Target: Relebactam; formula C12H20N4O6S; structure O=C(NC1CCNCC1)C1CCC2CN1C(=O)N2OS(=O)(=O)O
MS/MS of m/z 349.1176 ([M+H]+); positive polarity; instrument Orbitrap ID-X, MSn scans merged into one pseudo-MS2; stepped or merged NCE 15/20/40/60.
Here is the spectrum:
W, 0-5%: 80.0493 [C5H6N+], 82.0286 [C4H4NO+] | M, 5-30%: 55.0541 [C4H7+], 141.0657 [C6H9N2O2+], 252.1340 [C12H18N3O3+], 186.0873 [C7H12N3O3+], 42.0338 [C2H4N+], 68.0493 [C4H6N+], 82.0649 [C5H8N+] | S, 30-100%: 84.0806 [C5H10N+], 269.1605 [C12H21N4O3+], 56.0493 [C3H6N+]
